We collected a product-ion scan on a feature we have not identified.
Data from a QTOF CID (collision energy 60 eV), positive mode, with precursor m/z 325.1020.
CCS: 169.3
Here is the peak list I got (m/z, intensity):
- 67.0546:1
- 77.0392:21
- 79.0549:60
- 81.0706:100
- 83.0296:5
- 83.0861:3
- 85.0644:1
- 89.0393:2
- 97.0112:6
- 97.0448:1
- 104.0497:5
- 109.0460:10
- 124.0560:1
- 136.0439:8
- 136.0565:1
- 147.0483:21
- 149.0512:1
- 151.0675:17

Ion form [M+H]+; neutral M computed as 325.1020 - 1.0073 = 324.0947.
Accurate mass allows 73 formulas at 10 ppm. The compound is C15H17FN2O3S (+1.0 ppm, 8 rings plus double bonds).
Working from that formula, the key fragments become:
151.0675 C8H8FN2+, loss of C7H10O3S
147.0483 C6H11O2S+, loss of C9H7FN2O
109.0460 C7H6F+, loss of C8H12N2O3S; fluorobenzyl
83.0861 C6H11+, loss of C9H7FN2O3S
81.0706 C6H9+, loss of C9H9FN2O3S
What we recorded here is 3-{[3-(2-fluoro-5-methylphenyl)-1,2,4-oxadiazol-5-yl]methyl}-1lambda6-thiane-1,1-dione, with formula C15H17FN2O3S and SMILES Cc1ccc(F)c(-c2noc(CC3CCCS(=O)(=O)C3)n2)c1.
